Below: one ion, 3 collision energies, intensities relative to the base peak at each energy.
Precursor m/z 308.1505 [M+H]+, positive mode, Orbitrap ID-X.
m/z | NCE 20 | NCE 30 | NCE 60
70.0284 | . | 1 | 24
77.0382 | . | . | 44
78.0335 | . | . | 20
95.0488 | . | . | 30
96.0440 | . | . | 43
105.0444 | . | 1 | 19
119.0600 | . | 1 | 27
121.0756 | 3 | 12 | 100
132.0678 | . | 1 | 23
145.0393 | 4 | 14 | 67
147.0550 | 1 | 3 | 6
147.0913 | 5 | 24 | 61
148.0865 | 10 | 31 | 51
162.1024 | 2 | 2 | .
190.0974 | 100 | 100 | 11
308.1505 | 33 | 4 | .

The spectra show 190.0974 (C10H12N3O+) as the strongest signal at low energy, with 121.0756 (C7H9N2+) taking its place at high energy.
{"fragments": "190.0974 C10H12N3O+; 148.0865 C8H10N3+; 147.0913 C9H11N2+; 145.0393 C8H5N2O+; 132.0678 C8H8N2+; 121.0756 C7H9N2+; 119.0600 C7H7N2+; 105.0444 C6H5N2+", "formula": "C17H17N5O", "name": "1-(3-PHENYL-1,2,4-OXADIAZOL-5-YL)-4-(PYRIDIN-2-YL)PIPERAZINE", "smiles": "c1ccc(-c2noc(N3CCN(c4ccccn4)CC3)n2)cc1"}
